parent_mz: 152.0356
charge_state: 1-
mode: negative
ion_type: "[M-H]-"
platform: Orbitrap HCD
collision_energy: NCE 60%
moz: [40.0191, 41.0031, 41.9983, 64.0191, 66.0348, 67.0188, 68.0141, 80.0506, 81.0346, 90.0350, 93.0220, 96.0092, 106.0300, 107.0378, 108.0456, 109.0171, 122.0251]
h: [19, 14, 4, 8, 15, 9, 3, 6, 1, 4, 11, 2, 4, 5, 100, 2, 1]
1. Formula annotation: C7H7NO3
2. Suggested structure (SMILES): Cc1cc(C(=O)O)[nH]c(=O)c1
